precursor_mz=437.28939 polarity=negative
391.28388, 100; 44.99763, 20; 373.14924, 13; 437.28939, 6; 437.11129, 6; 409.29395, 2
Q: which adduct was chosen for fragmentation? [M+HCOO]-. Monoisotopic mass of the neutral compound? 392.2927. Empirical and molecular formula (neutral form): C24H40O4. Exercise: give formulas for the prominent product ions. 391.28388 C24H39O4-; 44.99763 CHO2-. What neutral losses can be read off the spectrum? CH2O2 (formic acid from the adduct) to 391.28388. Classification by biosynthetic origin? Terpenoids / Steroids / Cholane steroids. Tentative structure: C1(C(C)CCC(=O)O)CCC2C3C(O)CC4CC(O)CCC4(C)C3CCC12C. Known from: Homo sapiens. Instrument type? Orbitrap ID-X. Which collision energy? stepped or merged NCE 15/20/60.
